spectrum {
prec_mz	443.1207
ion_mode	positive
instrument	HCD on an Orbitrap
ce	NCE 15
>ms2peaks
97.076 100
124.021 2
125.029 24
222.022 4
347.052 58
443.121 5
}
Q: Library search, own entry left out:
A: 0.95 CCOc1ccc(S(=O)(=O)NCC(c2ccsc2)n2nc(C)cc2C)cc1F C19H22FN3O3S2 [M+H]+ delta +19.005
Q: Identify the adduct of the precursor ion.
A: [M+H]+
Q: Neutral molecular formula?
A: C21H22N4O3S2
Q: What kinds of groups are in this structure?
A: sulfonamide, benzene ring, thiophene, pyrazole
Q: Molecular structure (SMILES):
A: Cc1cc(C)n(C(CNS(=O)(=O)c2ccc(-c3coc(C)n3)cc2)c2cccs2)n1
